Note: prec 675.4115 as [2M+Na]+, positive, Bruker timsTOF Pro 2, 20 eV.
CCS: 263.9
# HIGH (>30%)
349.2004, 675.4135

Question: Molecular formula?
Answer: C19H26N4O
Question: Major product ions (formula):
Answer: 349.2004 C19H26N4NaO+
